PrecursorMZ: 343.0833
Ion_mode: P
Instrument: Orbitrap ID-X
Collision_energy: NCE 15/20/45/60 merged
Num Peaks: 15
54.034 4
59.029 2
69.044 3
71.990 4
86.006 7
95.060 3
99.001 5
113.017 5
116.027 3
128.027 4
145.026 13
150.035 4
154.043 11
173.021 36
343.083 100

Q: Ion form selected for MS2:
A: [M+H]+
Q: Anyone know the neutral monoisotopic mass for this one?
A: 342.0762
Q: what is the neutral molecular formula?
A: C14H13F3N4OS
Q: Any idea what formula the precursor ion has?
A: C14H14F3N4OS+
Q: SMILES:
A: O=C(NC1CN(c2nnc(C)s2)C1)c1ccccc1C(F)(F)F
